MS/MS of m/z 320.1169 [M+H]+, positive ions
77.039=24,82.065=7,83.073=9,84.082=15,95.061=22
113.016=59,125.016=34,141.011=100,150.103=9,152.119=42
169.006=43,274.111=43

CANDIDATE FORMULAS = C16H18ClN3O2 (+2.7 ppm), C12H11F2N9 (-2.9 ppm), C15H18N3O3P (+3.3 ppm), C10H19F2NO8 (+5.5 ppm), C11H18FN5O3S (-5.7 ppm); 55 CHNOPSFCl formulas within 10 ppm
FORMULA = C16H18ClN3O2
FRAGMENTS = 274.111 C15H17ClN3+; 169.006 C8H6ClO2+; 152.119 C8H14N3+; 141.011 C7H6ClO+; 113.016 C6H6Cl+
NEUTRAL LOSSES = CH2O2 (formic acid (or H2O + CO)) to 274.111
SMILES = O=C(O)C(c1cccc(Cl)c1)N1CCC(c2cn[nH]c2)CC1
INSTRUMENT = Bruker timsTOF Pro 2
COLLISION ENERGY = 40 eV
CCS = 178.6
